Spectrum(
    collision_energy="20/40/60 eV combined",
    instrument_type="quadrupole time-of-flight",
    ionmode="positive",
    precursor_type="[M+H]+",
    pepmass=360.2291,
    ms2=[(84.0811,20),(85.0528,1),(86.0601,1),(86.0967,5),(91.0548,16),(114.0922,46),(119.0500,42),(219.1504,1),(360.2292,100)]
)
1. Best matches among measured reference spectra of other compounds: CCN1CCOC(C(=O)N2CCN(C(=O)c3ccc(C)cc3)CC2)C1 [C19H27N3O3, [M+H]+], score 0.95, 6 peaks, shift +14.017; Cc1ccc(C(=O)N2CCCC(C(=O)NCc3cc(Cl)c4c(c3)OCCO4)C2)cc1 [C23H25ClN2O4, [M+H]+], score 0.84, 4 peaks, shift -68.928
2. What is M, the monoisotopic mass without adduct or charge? 359.2209
3. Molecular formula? C20H29N3O3
4. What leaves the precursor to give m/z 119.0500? C12H23N3O2
5. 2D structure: CCN1CCOC(C(=O)N2CCC(NC(=O)c3ccccc3C)CC2)C1
6. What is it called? N-[1-(4-ethylmorpholine-2-carbonyl)piperidin-4-yl]-2-methylbenzamide
